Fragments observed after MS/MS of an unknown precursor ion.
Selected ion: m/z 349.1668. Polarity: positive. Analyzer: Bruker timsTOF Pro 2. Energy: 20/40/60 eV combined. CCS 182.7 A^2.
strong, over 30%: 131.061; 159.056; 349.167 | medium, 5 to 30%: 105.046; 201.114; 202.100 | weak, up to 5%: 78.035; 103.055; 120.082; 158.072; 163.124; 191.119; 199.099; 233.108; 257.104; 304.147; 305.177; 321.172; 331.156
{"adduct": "[M+H]+", "formula": "C20H20N4O2", "smiles": "c1ccc2nc(CC(=O)N3CCNC(=O)C3c3ccccc3C)cn2c1"}
